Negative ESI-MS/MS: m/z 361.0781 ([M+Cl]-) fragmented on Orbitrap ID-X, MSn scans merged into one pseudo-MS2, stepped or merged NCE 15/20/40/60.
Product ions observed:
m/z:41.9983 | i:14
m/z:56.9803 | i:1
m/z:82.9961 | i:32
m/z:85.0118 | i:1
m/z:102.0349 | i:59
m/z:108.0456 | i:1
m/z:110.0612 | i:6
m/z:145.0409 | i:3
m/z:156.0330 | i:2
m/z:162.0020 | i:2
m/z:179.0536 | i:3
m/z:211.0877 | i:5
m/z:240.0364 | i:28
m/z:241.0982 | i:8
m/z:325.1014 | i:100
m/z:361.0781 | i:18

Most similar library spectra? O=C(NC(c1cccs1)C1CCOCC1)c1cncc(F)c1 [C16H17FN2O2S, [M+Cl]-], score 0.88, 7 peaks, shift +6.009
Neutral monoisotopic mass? 326.1089
From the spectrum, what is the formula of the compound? C18H18N2O2S
Major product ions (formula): 325.1014 C18H17N2O2S-, 241.0982 C14H13N2O2-, 240.0364 C13H8N2OS-, 211.0877 C13H11N2O-, 110.0612 C6H8NO-, 102.0349 C7H4N-, 82.9961 C4H3S-, 41.9983 CNO-
Proposed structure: N#Cc1cccc(C(=O)NC(c2cccs2)C2CCOCC2)c1
